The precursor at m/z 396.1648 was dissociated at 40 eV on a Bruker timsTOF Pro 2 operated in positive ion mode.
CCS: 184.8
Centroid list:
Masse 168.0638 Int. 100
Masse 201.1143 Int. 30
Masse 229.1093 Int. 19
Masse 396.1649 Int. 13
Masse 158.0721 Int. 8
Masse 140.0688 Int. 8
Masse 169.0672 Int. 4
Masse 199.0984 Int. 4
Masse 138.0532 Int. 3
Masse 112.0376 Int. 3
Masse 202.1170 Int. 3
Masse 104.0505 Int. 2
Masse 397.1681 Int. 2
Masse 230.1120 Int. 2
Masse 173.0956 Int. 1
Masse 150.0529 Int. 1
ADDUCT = [M+H]+
FORMULA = C18H20F3N5O2
SMILES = O=C(C1COCCN1CC(F)(F)F)N1CCn2c(nnc2-c2ccccc2)C1
